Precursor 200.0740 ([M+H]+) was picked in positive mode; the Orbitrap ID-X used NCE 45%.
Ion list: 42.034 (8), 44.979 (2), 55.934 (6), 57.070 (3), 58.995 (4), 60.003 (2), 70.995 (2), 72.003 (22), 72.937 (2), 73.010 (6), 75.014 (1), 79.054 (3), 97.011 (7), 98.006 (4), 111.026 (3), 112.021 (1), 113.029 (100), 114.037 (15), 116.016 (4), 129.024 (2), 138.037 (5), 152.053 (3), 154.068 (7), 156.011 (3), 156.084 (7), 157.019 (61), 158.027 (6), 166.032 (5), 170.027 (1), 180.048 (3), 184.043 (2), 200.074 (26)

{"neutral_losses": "CO2 (carbon dioxide) to 156.084, CH2O2 (formic acid (or H2O + CO)) to 154.068", "formula": "C9H13NO2S", "smiles": "Cc1nc(CC(C)C)c(C(=O)O)s1", "name": "2-methyl-4-(2-methylpropyl)-1,3-thiazole-5-carboxylic acid"}
